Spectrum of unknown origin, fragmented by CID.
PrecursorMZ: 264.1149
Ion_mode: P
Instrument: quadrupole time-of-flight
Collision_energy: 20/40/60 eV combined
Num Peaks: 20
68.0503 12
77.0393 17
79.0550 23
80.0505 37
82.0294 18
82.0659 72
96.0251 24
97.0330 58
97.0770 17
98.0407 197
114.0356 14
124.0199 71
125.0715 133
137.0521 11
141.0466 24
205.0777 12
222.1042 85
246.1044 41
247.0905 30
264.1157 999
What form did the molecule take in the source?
[M+H]+
Based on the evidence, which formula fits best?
C13H14FN3O2
Assigned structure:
O=C1CC2CCC(CN1)N2C(=O)c1ccncc1F
What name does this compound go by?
9-(3-fluoropyridine-4-carbonyl)-3,9-diazabicyclo[4.2.1]nonan-4-one
